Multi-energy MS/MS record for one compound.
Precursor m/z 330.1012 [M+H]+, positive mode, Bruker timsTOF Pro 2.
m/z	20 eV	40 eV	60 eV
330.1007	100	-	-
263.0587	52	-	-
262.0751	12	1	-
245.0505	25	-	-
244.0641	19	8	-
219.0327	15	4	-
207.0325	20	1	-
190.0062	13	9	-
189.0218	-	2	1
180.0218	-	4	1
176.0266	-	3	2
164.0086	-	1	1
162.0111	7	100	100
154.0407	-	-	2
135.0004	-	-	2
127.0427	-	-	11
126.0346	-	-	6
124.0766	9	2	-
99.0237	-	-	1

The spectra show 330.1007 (C17H17ClN3O2+) as the strongest signal at low energy, with 162.0111 (C9H5ClN+) taking its place at high energy.
1. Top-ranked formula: C17H16ClN3O2
2. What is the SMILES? O=C(NC1CN(C(=O)c2ccc3ccc(Cl)cc3n2)C1)C1CC1
